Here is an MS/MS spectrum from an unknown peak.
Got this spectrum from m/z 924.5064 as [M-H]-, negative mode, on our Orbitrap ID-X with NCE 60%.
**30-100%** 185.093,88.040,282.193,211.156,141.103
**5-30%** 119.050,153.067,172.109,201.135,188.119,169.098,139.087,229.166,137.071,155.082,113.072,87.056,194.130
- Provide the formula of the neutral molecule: C43H67N13O10
- Give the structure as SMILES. O=C(NC(Cc1cnc[nH]1)C(=O)N1CCCC1C(=O)NC(C)C(=O)O)C(NC(=O)C(Cc1ccc(O)cc1)NC(=O)C(NC(=O)C(CCCN=C(N)N)NC(=O)CNC)C(C)C)C(C)CC
